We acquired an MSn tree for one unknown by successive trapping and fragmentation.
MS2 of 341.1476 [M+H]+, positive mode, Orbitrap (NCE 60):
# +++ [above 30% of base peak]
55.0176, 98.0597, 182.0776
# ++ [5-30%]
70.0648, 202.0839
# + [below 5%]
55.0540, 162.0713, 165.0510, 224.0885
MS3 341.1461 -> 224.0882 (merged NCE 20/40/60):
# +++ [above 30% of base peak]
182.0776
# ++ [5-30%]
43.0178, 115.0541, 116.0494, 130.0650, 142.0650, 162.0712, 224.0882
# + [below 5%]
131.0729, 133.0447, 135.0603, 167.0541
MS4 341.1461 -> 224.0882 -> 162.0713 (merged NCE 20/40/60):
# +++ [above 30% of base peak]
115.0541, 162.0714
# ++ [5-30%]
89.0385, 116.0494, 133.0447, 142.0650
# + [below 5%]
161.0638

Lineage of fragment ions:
C17H20F3N2O2+ -(C5H8FNO)-> C12H12F2NO+ -(C2H3FO)-> C10H9FN+
- Which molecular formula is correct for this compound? C17H19F3N2O2
- Give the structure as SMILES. O=C1CCCC(CC(=O)N2CCc3cccc(C(F)(F)F)c3C2)N1
